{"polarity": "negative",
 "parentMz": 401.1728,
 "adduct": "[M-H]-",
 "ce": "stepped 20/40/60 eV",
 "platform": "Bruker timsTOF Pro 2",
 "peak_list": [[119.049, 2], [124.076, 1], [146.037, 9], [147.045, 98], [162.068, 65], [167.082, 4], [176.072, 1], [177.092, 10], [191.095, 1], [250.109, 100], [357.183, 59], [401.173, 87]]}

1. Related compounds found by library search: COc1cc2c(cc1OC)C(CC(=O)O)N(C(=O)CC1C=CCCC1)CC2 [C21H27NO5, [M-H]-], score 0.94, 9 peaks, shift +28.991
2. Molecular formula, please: C21H26N2O6
3. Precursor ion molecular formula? C21H25N2O6-
4. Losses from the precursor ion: CO2 (carbon dioxide) to 357.183
5. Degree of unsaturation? 10
6. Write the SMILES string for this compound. c1(C)noc(C)c1CCC(=O)N1CCc2cc(OC)c(OC)cc2C1CC(=O)O
